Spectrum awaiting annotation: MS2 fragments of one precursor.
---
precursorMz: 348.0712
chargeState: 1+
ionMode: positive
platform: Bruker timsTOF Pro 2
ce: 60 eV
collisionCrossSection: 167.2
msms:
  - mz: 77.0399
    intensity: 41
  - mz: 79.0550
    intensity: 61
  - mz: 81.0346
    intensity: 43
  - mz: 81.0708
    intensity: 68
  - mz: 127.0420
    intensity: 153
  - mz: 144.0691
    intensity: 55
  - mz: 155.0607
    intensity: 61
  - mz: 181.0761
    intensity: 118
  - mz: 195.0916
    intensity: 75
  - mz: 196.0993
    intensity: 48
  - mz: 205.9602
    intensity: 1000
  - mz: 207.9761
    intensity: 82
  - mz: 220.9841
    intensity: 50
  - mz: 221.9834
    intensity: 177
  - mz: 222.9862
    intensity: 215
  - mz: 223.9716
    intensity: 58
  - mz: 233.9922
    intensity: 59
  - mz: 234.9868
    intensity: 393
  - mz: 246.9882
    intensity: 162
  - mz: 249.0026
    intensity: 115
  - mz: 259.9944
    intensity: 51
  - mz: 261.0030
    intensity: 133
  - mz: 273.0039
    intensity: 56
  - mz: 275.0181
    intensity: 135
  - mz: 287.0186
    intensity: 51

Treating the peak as [M+H]+ leaves a neutral of 348.0712 - 1.0073 = 347.0639 Da.
Allowing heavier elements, C16H18BrN3O fits at +1.7 ppm (RDBE 9).
Annotated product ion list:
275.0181 C13H12BrN2+, loss of C3H7NO
261.0030 C12H10BrN2+, loss of C4H9NO
249.0026 C11H10BrN2+, loss of C5H9NO
246.9882 C11H8BrN2+, loss of C5H11NO
234.9868 C10H8BrN2+, loss of C6H11NO
222.9862 C9H8BrN2+, loss of C7H11NO
205.9602 C9H5BrN+, loss of C7H14N2O
181.0761 C12H9N2+, loss of C4H10BrNO
127.0420 C9H5N+, loss of C7H14BrN2O
Assign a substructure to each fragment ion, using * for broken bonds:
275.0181 *CCCN(C*)c1ccc2cccc(Br)c2n1
222.9862 *N(*)c1ccc2cccc(Br)c2n1
205.9602 *c1ccc2cccc(Br)c2n1
127.0420 *c1ccc2cccc(*)c2n1
Taken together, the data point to 2-[1-(8-bromoquinolin-2-yl)piperidin-3-yl]acetamide (C16H18BrN3O; c1(Br)cccc2ccc(N3CCCC(CC(N)=O)C3)nc12).
Heads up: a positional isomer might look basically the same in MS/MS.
